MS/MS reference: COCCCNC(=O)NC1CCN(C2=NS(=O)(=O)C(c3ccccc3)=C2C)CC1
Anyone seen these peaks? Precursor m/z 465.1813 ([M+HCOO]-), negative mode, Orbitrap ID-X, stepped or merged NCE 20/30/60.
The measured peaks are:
strong (>30%): 44.9978 304.1121 [C15H18N3O2S-]
medium (5-30%): 221.0389 [C10H9N2O2S-] 419.1752 [C20H27N4O4S-]
weak (<5%): 234.0467 [C11H10N2O2S-] 465.1804
